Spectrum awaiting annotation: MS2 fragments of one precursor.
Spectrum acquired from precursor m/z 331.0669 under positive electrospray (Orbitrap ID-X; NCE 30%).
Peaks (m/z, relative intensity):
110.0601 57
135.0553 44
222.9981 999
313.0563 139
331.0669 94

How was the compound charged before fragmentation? [M+H]+. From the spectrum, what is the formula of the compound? C17H15ClN2OS. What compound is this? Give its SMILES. CCc1ccc2c(Cl)c(C(=O)NCc3ccccn3)sc2c1.
